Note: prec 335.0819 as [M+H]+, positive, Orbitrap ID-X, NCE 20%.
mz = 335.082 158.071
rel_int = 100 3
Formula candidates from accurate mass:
C8H20Cl2N6O2S (+0.2 ppm), C15H10N8S (-0.9 ppm), C11H21ClF2N2OS2 (-1.7 ppm), C14H20ClO5P (+2.8 ppm), C21H15ClO2 (-4.3 ppm); 52 CHNOPSFCl formulas within 5 ppm
Candidate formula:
C15H10N8S
Structural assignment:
Cc1nc2ccccn2c1-c1nnc2sc(-c3cnccn3)nn12
